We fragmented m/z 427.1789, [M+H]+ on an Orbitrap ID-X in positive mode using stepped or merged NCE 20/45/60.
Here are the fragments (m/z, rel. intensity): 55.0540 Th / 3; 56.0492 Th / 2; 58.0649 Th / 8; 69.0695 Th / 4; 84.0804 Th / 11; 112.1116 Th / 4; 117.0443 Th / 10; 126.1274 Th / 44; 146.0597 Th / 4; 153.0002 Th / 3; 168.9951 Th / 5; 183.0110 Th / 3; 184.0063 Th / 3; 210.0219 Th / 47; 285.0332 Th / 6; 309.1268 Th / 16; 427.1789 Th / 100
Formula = C22H26N4O3S
Groups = tertiary amine; sulfonamide; benzene ring; piperidine
Smiles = CC1CCN(CCNS(=O)(=O)c2ccccc2-c2nc(-c3ccccc3)no2)CC1
Name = N-[2-(4-METHYLPIPERIDIN-1-YL)ETHYL]-2-(3-PHENYL-1,2,4-OXADIAZOL-5-YL)BENZENE-1-SULFONAMIDE
